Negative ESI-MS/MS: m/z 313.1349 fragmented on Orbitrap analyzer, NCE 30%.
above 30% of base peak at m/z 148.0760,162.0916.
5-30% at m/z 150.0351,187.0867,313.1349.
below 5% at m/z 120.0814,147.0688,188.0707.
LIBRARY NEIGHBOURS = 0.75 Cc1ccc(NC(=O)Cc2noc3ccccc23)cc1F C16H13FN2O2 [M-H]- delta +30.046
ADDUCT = [M-H]-
FORMULA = C18H19FN2O2
SMILES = O=C(COc1ccnc2c1CCCC2)NCc1ccccc1F
